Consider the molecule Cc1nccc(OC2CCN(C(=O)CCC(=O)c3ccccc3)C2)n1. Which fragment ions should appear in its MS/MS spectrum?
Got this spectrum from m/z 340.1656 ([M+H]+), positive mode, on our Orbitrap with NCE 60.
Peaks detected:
m/z 70.0285: 0.09 / 70.0649: 0.45 / 95.0489: 0.04 / 103.0540: 0.03 / 105.0333: 1.00 / 105.0696: 0.06 / 111.0551: 0.30 / 115.0541: 0.19 / 117.0697: 0.08 / 133.0647: 0.51 / 161.0596: 0.31.
